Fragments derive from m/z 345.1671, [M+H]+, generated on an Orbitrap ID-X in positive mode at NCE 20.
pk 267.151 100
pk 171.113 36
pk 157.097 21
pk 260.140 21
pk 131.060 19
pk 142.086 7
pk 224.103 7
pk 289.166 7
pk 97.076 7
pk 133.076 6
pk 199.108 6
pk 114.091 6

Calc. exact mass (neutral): 344.1597. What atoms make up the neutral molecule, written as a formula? C16H20N6O3. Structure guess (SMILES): COCC(=O)N1CCN(C(=O)Cn2nnnc2-c2ccccc2)CC1.
